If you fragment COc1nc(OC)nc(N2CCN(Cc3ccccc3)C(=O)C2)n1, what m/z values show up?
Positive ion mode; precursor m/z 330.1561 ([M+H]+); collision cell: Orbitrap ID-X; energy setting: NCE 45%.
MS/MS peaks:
MZ: 91.054, 105.070, 330.156, 202.134, 169.072, 230.129, 183.088, 197.103
int: 100, 41, 38, 33, 13, 11, 7, 5
ann: C7H7+, C8H9+, C16H20N5O3+, -, C6H9N4O2+, -, C7H11N4O2+, C8H13N4O2+
